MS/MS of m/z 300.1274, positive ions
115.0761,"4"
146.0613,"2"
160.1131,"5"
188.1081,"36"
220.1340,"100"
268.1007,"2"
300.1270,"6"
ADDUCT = [M+H]+
FORMULA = C14H21NO4S
RDBE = 5
SMILES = c1cccc(CS(C)(=O)=O)c1NCC(C)CC(=O)OC
INSTRUMENT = Bruker timsTOF Pro 2
COLLISION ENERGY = 20 eV
